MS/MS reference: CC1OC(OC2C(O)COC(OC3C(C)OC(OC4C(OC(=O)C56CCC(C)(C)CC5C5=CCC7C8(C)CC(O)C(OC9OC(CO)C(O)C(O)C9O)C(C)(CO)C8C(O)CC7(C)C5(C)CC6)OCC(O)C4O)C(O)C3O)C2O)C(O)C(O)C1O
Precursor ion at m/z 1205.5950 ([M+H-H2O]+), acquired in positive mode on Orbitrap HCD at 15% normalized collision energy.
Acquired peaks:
Major (>30%): m/z 111.044 [C6H7O2+] / 225.076 / 279.109 [C11H19O8+] / 293.125 [C12H21O8+] / 309.119 [C12H21O9+] / 439.321 / 451.322 / 469.332
